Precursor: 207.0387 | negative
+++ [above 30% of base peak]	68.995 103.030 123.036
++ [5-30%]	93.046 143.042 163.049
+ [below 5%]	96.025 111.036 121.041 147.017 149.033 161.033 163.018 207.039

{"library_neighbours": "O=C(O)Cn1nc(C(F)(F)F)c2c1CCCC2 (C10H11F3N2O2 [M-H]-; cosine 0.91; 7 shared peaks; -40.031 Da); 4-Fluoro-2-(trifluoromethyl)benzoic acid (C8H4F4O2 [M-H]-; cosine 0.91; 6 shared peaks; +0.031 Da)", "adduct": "[M-H]-", "formula": "C7H7F3N2O2", "fragments": "163.049 C6H6F3N2-, 147.017 C5H2F3N2-, 143.042 C6H5F2N2-, 123.036 C6H4FN2-, 111.036 C5H4FN2-, 103.030 C6H3N2-, 93.046 C5H5N2-, 68.995 CF3-", "neutral_losses": "CO2 (carbon dioxide) to 163.049, C2H4O2 (acetic acid) to 147.017", "smiles": "Cc1cn(CC(=O)O)nc1C(F)(F)F", "instrument": "Orbitrap ID-X", "collision_energy": "NCE 30"}
